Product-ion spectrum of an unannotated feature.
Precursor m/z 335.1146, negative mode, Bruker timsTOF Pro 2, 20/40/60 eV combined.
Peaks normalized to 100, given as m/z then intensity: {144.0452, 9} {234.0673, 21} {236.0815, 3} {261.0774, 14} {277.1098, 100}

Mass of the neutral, [M-H]- basis: 335.1146 + 1.0073 = 336.1219 Da
My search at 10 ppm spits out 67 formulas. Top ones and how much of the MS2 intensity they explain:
C18H16N4O3 -1.1 ppm, 100%
C12H17N8O2P +2.0 ppm, 100%
C11H13FN10O2 +3.5 ppm, 100%
Candidate C18H16N4O3 preferred (-1.1 ppm, RDBE 13); candidates such as C12H17N8O2P achieve the same coverage only with more heteroatom kinds.
Formulas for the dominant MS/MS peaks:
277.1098 C16H13N4O-, loss of C2H2O2
261.0774 C15H9N4O-, loss of C3H6O2
Fragments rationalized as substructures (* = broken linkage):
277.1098 *Oc1ccc(C=Cc2nccc(-c3cnn(C)c3)n2)cc1
261.0774 *Oc1ccc(C=Cc2nccc(-c3cnn(*)c3)n2)cc1
The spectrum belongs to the C18H16N4O3 compound c1nn(C)cc1-c1ccnc(C=Cc2ccc(OCC(=O)O)cc2)n1.
